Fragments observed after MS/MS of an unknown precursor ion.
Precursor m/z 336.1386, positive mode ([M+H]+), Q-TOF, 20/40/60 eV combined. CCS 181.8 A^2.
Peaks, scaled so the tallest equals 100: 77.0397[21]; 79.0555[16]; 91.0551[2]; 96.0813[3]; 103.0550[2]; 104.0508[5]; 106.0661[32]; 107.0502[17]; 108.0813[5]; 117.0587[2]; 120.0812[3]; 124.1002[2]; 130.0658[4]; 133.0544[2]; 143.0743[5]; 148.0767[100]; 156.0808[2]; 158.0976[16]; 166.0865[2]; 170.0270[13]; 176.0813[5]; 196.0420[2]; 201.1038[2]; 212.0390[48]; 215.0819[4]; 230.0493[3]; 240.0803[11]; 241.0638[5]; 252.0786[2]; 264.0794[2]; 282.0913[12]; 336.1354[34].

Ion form [M+H]+; neutral M computed as 336.1386 - 1.0073 = 335.1313.
formula_candidates=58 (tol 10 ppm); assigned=C16H21N3O3S; error=+2.9 ppm; rdbe=8
Explained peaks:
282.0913 C12H16N3O3S+, loss of C4H6
212.0390 C9H10NO3S+, loss of C7H12N2
170.0270 C7H8NO2S+, loss of C9H14N2O
148.0767 C9H10NO+, loss of C7H12N2O2S
106.0661 C7H8N+, loss of C9H14N2O3S
79.0555 C6H7+, loss of C10H15N3O3S
77.0397 C6H5+, loss of C10H17N3O3S; phenyl
Q: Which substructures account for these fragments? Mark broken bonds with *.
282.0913 *N(CCC#N)S(=O)(=O)c1ccc(C)c(NC(C)=O)c1
212.0390 *S(=O)(=O)c1ccc(C)c(NC(C)=O)c1
170.0270 *Nc1cc(S(*)(=O)=O)ccc1C
148.0767 *c1ccc(C)c(NC(C)=O)c1
The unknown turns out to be N-{5-[(2-cyanoethyl)(cyclopropylmethyl)sulfamoyl]-2-methylphenyl}acetamide; its formula is C16H21N3O3S and its SMILES is CC(=O)Nc1cc(S(=O)(=O)N(CCC#N)CC2CC2)ccc1C.
